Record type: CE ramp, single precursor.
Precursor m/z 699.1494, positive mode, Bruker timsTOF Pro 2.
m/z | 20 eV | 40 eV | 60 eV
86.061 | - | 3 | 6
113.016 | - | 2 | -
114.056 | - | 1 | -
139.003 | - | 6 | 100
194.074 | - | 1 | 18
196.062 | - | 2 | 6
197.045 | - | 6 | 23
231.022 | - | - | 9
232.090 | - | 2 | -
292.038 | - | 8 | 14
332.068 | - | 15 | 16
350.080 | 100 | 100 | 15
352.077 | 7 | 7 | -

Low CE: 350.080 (C17H17ClNO5+) most intense. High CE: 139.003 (C6H3O4+) most intense.
Which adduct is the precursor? [2M+H]+. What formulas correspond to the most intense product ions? 350.080 C17H17ClNO5+; 332.068 C17H15ClNO4+; 292.038 C14H11ClNO4+; 197.045 C9H9O5+; 194.074 C11H13ClN+; 139.003 C6H3O4+. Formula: C17H16ClNO5. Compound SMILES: c1c(Cl)cccc1C1CN(C(=O)c2cc(C(=O)O)co2)C(C)CO1.
